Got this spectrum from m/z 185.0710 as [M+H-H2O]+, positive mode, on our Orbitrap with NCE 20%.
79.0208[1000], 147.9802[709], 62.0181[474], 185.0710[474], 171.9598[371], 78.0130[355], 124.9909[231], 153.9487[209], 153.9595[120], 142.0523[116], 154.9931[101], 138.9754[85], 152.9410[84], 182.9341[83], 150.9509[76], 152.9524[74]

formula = C11H10N2O2
smiles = Cc1cc(C(=O)O)nn1-c1ccccc1
